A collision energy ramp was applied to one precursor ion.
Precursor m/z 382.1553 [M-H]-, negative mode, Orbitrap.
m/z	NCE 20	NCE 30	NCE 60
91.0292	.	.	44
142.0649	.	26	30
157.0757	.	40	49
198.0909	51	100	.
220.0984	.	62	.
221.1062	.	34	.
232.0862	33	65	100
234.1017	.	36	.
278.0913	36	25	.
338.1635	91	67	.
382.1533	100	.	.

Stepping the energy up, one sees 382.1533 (C24H20N3O2-) lose its lead to 232.0862 (C15H10N3-).
{"fragments": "338.1635 C23H20N3-; 278.0913 C16H12N3O2-; 234.1017 C15H12N3-; 232.0862 C15H10N3-; 198.0909 C13H12NO-; 157.0757 C10H9N2-; 142.0649 C10H8N-; 91.0292 C5H3N2-", "formula": "C24H21N3O2", "smiles": "Cc1cc(NC(=O)c2cccn(Cc3ccccc3C)c2=O)c2ccccc2n1"}
